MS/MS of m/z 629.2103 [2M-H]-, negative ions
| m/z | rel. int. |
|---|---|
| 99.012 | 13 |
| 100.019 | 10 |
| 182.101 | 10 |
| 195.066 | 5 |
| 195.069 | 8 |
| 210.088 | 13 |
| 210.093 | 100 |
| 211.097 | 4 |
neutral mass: 315.1082
formula: C15H16F3NO3
name: 3-phenyl-1-(4,4,4-trifluorobutanoyl)pyrrolidine-3-carboxylic acid
smiles: O=C(CCC(F)(F)F)N1CCC(C(=O)O)(c2ccccc2)C1
instrument: Bruker timsTOF Pro 2
collision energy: 60 eV
ccs: 236.4
